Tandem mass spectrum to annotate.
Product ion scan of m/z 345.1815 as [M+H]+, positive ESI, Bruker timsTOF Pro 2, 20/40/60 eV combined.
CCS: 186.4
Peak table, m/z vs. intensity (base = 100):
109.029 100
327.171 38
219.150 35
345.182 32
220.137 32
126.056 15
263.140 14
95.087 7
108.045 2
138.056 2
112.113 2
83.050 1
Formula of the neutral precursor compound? C19H24N2O4. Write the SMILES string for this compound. Cc1coc(C(=O)NC2CCCCCC2NC(=O)c2cc(C)co2)c1.
